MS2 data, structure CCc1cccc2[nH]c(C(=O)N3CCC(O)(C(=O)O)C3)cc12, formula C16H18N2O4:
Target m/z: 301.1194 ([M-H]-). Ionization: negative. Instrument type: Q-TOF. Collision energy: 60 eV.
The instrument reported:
| m/z | rel. int. | ion |
|---|---|---|
| 82.030 | 2 | C4H4NO- |
| 84.045 | 3 | C4H6NO- |
| 129.059 | 100 | C9H7N- |
| 130.051 | 4 | C5H8NO3- |
| 143.073 | 4 |  |
| 144.083 | 32 | C10H10N- |
| 154.053 | 7 |  |
| 169.077 | 5 | C11H9N2- |
| 222.078 | 2 |  |
